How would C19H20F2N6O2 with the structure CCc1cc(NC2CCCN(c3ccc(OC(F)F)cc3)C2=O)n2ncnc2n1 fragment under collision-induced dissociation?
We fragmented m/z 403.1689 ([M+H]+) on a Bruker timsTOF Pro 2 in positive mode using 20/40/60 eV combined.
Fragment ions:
123.067:3 145.089:2 149.083:4 162.092:3 164.094:6 170.042:6[C8H6F2NO+] 172.058:3[C8H8F2NO+] 212.089:67[C11H12F2NO+] 216.125:5 240.085:4[C12H12F2NO2+] 403.171:100[C19H21F2N6O2+]
Ion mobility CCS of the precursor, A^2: 202.1
